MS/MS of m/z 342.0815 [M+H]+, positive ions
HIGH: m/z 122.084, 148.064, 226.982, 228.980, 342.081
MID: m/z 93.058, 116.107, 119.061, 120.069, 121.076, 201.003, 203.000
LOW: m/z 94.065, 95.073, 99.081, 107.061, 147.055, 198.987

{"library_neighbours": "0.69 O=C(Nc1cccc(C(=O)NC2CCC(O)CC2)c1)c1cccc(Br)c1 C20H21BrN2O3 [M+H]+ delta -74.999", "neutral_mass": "341.0739", "formula": "C14H20BrN3O2", "smiles": "Cc1ncc(NC(=O)NC2(C)CCCOC2)c(C)c1Br", "instrument": "Bruker timsTOF Pro 2", "collision_energy": "20/40/60 eV combined", "ccs": "172.4"}
